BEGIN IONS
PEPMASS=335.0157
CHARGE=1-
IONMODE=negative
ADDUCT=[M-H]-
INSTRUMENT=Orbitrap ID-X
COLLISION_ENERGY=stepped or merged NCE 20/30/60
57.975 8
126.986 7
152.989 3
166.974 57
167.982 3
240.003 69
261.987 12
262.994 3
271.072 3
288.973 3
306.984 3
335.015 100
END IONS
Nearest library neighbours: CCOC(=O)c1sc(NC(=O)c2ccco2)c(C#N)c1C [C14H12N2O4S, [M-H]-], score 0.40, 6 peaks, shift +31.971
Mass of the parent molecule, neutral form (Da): 336.0238
Composition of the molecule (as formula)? C14H12N2O4S2
Exercise: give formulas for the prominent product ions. 288.973 C12H5N2O3S2-, 262.994 C11H7N2O2S2-, 261.987 C11H6N2O2S2-, 240.003 C9H8N2O2S2-, 166.974 C6H3N2S2-, 57.975 CNS-
SMILES: CCOC(=O)c1sc(NC(=O)c2ccco2)c(SC#N)c1C
